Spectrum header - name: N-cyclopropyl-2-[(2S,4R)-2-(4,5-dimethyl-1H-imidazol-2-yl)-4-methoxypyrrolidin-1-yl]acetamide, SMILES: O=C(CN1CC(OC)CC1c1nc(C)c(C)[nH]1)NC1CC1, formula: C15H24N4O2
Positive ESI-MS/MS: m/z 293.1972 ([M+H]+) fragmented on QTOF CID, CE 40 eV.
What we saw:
strong (>30%): 80.0498 [C5H6N+] 97.0763 [C5H9N2+] 147.0926 [C9H11N2+] 197.1295 [C10H17N2O2+]
medium (5-30%): 82.0652 [C5H8N+] 86.0604 [C4H8NO+] 109.0769 [C6H9N2+] 112.0763 [C6H10NO+] 114.0923 [C6H12NO+] 123.0922 [C7H11N2+] 135.0926 [C8H11N2+] 137.1079 [C8H13N2+] 149.1080 [C9H13N2+] 165.1031 [C9H13N2O+]
weak (<5%): 70.0653 [C4H8N+] 84.0447 [C4H6NO+] 108.0812 [C7H10N+] 137.0715 [C7H9N2O+] 140.0712 [C7H10NO2+] 176.1192 [C10H14N3+]
